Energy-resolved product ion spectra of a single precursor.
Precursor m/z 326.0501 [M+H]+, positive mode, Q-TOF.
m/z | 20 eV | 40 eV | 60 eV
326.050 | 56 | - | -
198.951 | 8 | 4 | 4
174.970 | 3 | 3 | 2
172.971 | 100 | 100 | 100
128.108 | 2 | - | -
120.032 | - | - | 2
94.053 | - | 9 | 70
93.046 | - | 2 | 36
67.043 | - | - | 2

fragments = 172.971 C5H6BrN2+; 94.053 C5H6N2+; 93.046 C5H5N2+
formula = C13H16BrN3O2
smiles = CC1(C)OCC2CC21NC(=O)Nc1ccncc1Br
name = 1-(3-bromopyridin-4-yl)-3-{2,2-dimethyl-3-oxabicyclo[3.1.0]hexan-1-yl}urea
